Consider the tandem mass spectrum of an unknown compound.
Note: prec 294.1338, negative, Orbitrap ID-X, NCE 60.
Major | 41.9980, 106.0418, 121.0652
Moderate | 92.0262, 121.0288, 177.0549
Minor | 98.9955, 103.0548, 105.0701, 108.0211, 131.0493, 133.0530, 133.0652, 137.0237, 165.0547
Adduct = [M-H]-
Formula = C15H21NO5
Smiles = COc1cccc(CC(NC(=O)OC(C)(C)C)C(=O)O)c1
Name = Boc-3-Methoxy-L-Phenylalanine
